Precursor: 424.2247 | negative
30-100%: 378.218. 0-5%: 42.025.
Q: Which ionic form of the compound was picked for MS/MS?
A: [M+HCOO]-
Q: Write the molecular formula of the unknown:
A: C23H29N3O2
Q: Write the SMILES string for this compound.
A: CCCCOc1ccc(CNC(=O)CCc2ccc3nc(CC)[nH]c3c2)cc1
Q: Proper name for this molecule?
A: N-[(4-BUTOXYPHENYL)METHYL]-3-(2-ETHYL-1H-1,3-BENZODIAZOL-5-YL)PROPANAMIDE
Q: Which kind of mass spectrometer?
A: Orbitrap ID-X
Q: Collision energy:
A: NCE 15
